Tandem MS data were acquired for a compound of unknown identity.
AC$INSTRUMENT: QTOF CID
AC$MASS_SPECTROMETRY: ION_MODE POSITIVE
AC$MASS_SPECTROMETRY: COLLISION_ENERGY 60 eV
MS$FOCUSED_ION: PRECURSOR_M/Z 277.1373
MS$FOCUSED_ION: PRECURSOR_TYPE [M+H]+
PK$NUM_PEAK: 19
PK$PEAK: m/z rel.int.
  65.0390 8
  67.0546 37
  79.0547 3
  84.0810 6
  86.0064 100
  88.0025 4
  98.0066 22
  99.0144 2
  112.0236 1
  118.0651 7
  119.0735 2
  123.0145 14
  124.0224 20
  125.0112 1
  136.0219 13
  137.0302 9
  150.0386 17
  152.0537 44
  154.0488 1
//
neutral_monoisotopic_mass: 276.1296. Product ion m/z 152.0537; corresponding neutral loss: C7H11NO. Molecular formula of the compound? C15H20N2OS. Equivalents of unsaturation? 7. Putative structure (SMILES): O=C(CC1C=CCC1)NC1(c2nccs2)CCCC1. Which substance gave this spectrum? 2-(cyclopent-2-en-1-yl)-N-[1-(1,3-thiazol-2-yl)cyclopentyl]acetamide.
